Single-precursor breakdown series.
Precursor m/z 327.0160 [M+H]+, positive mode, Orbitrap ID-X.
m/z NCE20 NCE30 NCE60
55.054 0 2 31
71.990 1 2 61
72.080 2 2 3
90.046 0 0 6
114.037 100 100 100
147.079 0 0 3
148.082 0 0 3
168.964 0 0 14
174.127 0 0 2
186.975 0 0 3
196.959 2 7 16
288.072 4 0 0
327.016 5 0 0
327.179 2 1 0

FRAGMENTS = 196.959 C8H6BrO+, 168.964 C7H6Br+, 114.037 C5H8NS+, 71.990 C2H2NS+, 55.054 C4H7+
FORMULA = C13H15BrN2OS
SMILES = Cc1ccc(C(=O)NC(=S)N2CCCC2)cc1Br
